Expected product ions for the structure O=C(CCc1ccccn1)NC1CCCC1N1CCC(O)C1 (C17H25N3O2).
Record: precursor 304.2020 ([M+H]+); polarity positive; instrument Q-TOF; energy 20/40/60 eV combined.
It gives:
质荷比	相对强度	归属
78.0345	8	C5H4N+
93.0579	9	C6H7N+
106.0657	60	C7H8N+
133.0765	16	C8H9N2+
134.0606	100	C8H8NO+
154.1231	5	C9H16NO+
217.1337	68	C13H17N2O+
304.2021	59	C17H26N3O2+
Ion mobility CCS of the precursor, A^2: 172.6
